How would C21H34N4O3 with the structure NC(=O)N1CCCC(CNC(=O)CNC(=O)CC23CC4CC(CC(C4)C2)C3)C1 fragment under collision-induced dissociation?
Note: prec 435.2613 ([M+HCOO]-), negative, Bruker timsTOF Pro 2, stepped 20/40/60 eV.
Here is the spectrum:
Mass;Height (%);Ion
435.2615;30;
389.2568;98;C21H33N4O3-
346.2517;100;C20H32N3O2-
170.1303;52;C8H16N3O-
Ion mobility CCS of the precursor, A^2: 206.0
